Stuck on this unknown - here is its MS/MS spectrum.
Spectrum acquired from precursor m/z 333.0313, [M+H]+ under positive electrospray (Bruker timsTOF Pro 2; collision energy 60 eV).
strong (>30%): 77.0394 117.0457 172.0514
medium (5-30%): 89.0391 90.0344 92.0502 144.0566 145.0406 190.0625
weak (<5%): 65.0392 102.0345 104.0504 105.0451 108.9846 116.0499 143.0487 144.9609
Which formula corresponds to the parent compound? C15H10Cl2N4O. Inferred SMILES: O=C(Nc1cc(Cl)ccc1Cl)c1ncn(-c2ccccc2)n1.
